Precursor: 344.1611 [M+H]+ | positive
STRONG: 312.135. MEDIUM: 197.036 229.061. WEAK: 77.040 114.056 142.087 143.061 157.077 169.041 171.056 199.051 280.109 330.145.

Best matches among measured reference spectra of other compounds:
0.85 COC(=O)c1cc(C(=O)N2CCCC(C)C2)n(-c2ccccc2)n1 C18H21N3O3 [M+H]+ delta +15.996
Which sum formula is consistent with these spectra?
C18H21N3O4
Assign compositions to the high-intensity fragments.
312.135 C17H18N3O3+, 229.061 C12H9N2O3+, 199.051 C11H7N2O2+, 197.036 C11H5N2O2+, 143.061 C9H7N2+
What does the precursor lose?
CH4O (methanol) to 312.135
RDB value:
10
Inferred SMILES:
COC(=O)c1cc(C(=O)N2CCC(OC)CC2)n(-c2ccccc2)n1
MS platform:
Bruker timsTOF Pro 2
CE:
40 eV
Collision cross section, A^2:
184.0
